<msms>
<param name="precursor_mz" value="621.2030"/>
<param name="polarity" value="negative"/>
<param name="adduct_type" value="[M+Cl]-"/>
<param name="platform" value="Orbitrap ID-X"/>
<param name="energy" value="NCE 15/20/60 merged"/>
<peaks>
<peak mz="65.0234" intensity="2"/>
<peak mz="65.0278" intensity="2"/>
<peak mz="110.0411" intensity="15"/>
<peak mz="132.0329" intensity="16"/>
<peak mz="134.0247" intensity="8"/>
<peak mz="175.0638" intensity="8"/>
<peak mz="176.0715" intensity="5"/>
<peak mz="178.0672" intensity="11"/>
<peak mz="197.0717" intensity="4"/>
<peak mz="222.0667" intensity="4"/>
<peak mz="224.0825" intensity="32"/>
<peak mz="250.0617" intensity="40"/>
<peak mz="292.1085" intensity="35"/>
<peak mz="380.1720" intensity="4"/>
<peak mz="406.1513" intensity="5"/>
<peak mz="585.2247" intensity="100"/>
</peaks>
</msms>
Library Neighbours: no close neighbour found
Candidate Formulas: C31H31FN6O5 (-0.7 ppm), C34H30N6O4 (+1.3 ppm), C20H41F3N4O8S2 (+3.1 ppm); 309 CHNOPSFCl formulas within 5 ppm
Formula: C31H31FN6O5
Fragments: 585.2247 C31H30FN6O5-, 224.0825 C13H10N3O-, 178.0672 C10H9FNO-, 134.0247 C7H4NO2-, 110.0411 C6H5FN-
Smiles: C1CC1(C(=O)Nc1ccc(F)cc1)C(=O)Nc1ccc(Oc2ccnc3[nH]c(C(=O)NCCN4CCOCC4)cc23)cc1
Name: Tyrosine kinase inhibitor
